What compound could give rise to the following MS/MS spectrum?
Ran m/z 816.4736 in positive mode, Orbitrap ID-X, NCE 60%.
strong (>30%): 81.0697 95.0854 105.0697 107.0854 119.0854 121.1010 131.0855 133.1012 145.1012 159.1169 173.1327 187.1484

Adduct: [M+NH4]+
Formula: C41H66O15
Smiles: CC1(CO)CCC2(C(=O)OC3OC(CO)C(O)C(O)C3O)CCC3(C)C(=CCC4C5(C)CC(O)C(OC6OCC(O)C(O)C6O)C(C)(CO)C5CCC43C)C2C1
